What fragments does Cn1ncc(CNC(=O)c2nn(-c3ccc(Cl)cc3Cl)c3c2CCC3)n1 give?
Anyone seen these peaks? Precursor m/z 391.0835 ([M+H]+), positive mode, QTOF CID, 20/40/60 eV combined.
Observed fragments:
m/z 96.0561 (0.133)
m/z 184.9800 (0.216)
m/z 216.0451 (0.024)
m/z 222.9832 (0.024)
m/z 251.0142 (0.044)
m/z 279.0096 (1.000)
m/z 294.0201 (0.030)
m/z 297.0196 (0.022)
m/z 348.0785 (0.037)
m/z 373.0735 (0.032)
m/z 391.0840 (0.335)
